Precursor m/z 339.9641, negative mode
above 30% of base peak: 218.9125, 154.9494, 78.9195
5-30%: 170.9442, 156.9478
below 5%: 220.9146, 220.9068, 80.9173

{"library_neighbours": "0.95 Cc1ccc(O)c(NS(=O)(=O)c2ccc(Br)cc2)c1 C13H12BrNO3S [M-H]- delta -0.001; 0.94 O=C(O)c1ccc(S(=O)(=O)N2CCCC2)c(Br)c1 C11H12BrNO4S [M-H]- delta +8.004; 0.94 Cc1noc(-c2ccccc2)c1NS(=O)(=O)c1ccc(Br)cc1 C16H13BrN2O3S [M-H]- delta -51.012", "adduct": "[M-H]-", "formula": "C13H12BrNO3S", "fragments": "218.9125 C6H4BrO2S-, 154.9494 C6H4Br-, 78.9195 Br-", "smiles": "O=S(=O)(Nc1ccc(C)cc1O)c1ccc(Br)cc1", "instrument": "Bruker timsTOF Pro 2", "collision_energy": "40 eV", "ccs": "166.1"}
